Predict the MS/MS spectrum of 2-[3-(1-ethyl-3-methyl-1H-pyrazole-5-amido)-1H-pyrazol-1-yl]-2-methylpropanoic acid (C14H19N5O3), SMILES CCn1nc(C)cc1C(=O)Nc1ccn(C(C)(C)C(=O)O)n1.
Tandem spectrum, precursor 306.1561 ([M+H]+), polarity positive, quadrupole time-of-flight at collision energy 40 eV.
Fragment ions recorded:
83.0616; 248 "C4H7N2+" / 109.0406; 1000 "C5H5N2O+" / 110.0369; 328 "C4H4N3O+" / 111.0927; 798 "C6H11N2+" / 137.0719; 580 "C7H9N2O+" / 174.0786; 557 "C8H8N5+" / 202.1098; 526 "C10H12N5+" / 242.1411; 311 "C13H16N5+"
Collision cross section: 166.2
